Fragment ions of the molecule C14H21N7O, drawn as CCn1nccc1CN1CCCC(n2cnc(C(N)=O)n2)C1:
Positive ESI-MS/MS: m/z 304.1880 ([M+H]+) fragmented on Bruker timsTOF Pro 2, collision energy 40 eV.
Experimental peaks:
{"data": [[81.045,0.57,"C4H5N2+"],[84.081,0.03,"C5H10N+"],[96.081,0.04,"C6H10N+"],[109.076,1.00,"C6H9N2+"]]}
